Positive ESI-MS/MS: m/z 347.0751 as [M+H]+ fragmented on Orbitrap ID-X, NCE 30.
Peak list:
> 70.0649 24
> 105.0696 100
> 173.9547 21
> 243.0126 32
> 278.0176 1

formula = C17H19BrN2O
smiles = CC(c1ccccc1)N1CCC(Oc2ccncc2Br)C1
